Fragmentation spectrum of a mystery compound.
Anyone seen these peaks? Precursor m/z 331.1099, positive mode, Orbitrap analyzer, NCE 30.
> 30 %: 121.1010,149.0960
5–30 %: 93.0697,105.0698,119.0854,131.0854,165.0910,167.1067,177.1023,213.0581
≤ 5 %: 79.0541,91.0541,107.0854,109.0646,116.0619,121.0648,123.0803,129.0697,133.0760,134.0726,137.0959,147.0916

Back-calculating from [M+H]+, 331.1099 - 1.0073 yields a neutral mass of 330.1026 Da.
Elemental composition C17H18N2O3S (-3.6 ppm, RDBE 10), picked from 35 formulas within 5 ppm.
Main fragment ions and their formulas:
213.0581 C10H13O3S+, loss of C7H6N2
149.0960 C10H13O+, loss of C7H6N2O2S
131.0854 C10H11+, loss of C7H8N2O3S
121.1010 C9H13+, loss of C8H6N2O3S
119.0854 C9H11+, loss of C8H8N2O3S
Assigned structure COc1c(C)cc(S(=O)(=O)n2cnc3ccccc32)c(C)c1C; molecular formula C17H18N2O3S.
